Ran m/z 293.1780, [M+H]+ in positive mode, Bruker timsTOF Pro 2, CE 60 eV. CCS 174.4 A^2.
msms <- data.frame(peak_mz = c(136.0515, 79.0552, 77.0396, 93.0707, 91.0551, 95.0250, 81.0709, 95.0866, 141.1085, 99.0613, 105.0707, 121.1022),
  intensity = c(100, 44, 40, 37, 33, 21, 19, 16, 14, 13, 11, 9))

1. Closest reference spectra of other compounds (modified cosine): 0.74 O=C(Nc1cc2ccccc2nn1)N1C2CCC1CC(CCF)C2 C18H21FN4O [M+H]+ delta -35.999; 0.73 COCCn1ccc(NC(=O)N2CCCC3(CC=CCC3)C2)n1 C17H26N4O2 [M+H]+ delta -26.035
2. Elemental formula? C15H21FN4O
3. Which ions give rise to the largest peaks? 136.0515 C6H6N3O+; 95.0866 C7H11+; 81.0709 C6H9+
4. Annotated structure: Cc1nccc(NC(=O)N2C3CCC2CC(CCF)C3)n1
5. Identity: 3-(2-fluoroethyl)-N-(2-methylpyrimidin-4-yl)-8-azabicyclo[3.2.1]octane-8-carboxamide
